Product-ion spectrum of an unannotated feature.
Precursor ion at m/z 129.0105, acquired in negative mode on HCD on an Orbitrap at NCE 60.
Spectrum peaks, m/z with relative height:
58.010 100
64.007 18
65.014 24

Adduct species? [M-H]-
Formula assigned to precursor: C4H2FN2O2-
Assign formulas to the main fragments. 65.014 C3HN2-, 64.007 C3N2-
Note: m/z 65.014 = C3HN2-
Give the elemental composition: C4H3FN2O2
Key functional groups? carboxylic acid; pyrazole; aryl fluoride
Structure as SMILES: O=C(O)c1[nH]ncc1F
Name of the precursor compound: 4-fluoro-1H-pyrazole-3-carboxylic acid
